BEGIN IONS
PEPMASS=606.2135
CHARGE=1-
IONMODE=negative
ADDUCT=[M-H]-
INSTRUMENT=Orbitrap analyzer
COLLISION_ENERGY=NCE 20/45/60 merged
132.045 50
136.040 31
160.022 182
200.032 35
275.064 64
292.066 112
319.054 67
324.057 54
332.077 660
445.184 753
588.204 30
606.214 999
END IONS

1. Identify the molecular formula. C32H32F3N5O2S
2. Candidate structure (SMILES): CCN1CCN(Cc2ccc(NC(=O)c3ccc(C)c(NC(=O)c4cncc(-c5cccs5)c4)c3)cc2C(F)(F)F)CC1
3. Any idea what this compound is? ALW-II-41-27
